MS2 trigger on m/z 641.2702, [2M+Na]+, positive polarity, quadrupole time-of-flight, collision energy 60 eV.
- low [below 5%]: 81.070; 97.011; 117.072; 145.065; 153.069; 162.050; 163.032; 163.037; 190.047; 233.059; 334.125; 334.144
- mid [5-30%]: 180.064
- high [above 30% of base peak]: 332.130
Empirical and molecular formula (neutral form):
C16H23NO3S
Determine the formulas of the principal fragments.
332.130 C16H23NNaO3S+, 180.064 C7H11NNaO3+, 97.011 C5H5S+
Proposed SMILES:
OC(=O)C1CCC(C(=O)NC(CC(C)C)c2cccs2)C1
